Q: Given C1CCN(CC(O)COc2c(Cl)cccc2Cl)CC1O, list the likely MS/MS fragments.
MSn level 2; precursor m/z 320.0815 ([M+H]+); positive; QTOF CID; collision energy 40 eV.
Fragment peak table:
84.0813(29) C5H10N+
96.0815(27) C6H10N+
97.0893(76) C6H11N+
114.0920(100) C6H12NO+
124.1126(30) C8H14N+
126.0922(22) C7H12NO+
140.1078(60) C8H14NO+
302.0716(32) C14H18Cl2NO2+
